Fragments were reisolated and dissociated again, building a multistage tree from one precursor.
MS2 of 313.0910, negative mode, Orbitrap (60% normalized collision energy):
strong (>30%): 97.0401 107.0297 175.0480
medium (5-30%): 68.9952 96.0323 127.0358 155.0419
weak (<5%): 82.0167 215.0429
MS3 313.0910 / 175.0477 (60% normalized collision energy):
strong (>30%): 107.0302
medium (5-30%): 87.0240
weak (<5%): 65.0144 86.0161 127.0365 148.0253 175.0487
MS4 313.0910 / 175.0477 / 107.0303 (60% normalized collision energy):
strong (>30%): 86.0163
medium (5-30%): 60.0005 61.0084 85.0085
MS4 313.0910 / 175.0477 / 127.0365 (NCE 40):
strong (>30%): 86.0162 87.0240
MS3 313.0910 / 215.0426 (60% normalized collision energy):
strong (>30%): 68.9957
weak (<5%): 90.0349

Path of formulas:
C13H12F3N4O2-, minus C6H6N2O2 gives C7H6F3N2-, minus FHN2 gives C7H5F2-
Adduct: [M-H]-
Candidate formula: C13H13F3N4O2
Report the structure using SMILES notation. Cc1cc(NC(=O)Cn2nc(C(F)(F)F)cc2C2CC2)no1
Proposed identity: 2-[5-cyclopropyl-3-(trifluoromethyl)-1H-pyrazol-1-yl]-N-(5-methyl-3-isoxazolyl)acetamide
